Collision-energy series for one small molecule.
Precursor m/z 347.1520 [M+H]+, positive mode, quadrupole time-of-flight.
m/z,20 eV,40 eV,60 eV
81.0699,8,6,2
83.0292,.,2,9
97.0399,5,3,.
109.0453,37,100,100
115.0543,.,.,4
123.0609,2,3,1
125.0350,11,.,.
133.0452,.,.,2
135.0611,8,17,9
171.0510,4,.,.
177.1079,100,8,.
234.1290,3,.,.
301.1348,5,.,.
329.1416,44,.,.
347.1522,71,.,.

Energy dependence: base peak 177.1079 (C12H14F+) at low CE -> 109.0453 (C7H6F+) at high CE.
FRAGMENTS	329.1416 C17H18FN4O2+; 177.1079 C12H14F+; 135.0611 C9H8F+; 109.0453 C7H6F+
FORMULA	C17H19FN4O3
SMILES	O=C(Cn1cc(C(=O)O)nn1)NC(c1ccccc1F)C1CCCC1
NAME	1-({[cyclopentyl(2-fluorophenyl)methyl]carbamoyl}methyl)-1H-1,2,3-triazole-4-carboxylic acid
